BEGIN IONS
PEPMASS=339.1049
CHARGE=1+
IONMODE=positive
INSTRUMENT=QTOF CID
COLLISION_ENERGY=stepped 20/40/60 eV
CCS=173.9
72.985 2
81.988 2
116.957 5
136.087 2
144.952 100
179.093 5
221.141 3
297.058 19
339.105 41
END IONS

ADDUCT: [M+H]+
NEUTRAL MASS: 338.0968
PRECURSOR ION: C15H20ClN4OS+
FRAGMENTS: 297.058 C12H14ClN4OS+, 179.093 C8H11N4O+, 144.952 C5H2ClOS+, 116.957 C4H2ClS+
NEUTRAL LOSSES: C3H6 (propene) to 297.058
FORMULA: C15H19ClN4OS
RDBE: 8
GROUPS: amide, piperidine, thiophene, aryl chloride
SMILES: CC(C)n1cnnc1C1CCN(C(=O)c2sccc2Cl)CC1
